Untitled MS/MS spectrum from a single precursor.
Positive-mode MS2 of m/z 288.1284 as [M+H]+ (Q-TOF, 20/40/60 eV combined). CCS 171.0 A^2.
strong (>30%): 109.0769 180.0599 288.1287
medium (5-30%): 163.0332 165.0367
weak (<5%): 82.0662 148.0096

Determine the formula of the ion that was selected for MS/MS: C14H18N5S+
Which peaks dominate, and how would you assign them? 180.0599 C8H10N3S+, 165.0367 C7H7N3S+, 109.0769 C6H9N2+
What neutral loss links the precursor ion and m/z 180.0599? C6H8N2
Proposed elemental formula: C14H17N5S
Calc. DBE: 9
Which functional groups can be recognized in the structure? aniline nitrogen; thiophene; pyrazole; pyrimidine
Q: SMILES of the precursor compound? CCc1cc2c(NCc3[nH]nc(C)c3C)ncnc2s1
